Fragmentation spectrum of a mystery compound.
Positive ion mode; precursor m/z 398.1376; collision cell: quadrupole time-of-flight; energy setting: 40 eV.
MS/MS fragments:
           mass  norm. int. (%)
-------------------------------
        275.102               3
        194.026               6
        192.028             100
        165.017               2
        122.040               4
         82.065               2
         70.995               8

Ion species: [M+H]+. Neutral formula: C18H24FN3O2S2. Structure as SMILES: s1cc(CN2CCC(NS(=O)(=O)CCC)CC2)nc1-c1ccc(F)cc1. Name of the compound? N-(1-{[2-(4-fluorophenyl)-1,3-thiazol-4-yl]methyl}piperidin-4-yl)propane-1-sulfonamide.
